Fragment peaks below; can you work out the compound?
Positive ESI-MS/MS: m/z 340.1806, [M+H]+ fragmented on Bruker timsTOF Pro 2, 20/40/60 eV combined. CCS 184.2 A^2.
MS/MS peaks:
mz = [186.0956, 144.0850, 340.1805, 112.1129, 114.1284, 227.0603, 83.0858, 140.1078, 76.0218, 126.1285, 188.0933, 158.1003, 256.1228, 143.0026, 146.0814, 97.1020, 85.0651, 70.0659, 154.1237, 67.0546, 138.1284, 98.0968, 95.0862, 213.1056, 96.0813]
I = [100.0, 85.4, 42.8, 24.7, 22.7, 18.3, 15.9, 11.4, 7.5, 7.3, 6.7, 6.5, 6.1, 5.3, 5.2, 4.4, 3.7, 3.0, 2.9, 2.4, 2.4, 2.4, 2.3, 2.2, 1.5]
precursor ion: C15H26N5O2S+
formula: C15H25N5O2S
groups: amide; thioether; piperidine
smiles: CC1CC(C)CN(C(=O)CSc2nnnn2C2CCOCC2)C1
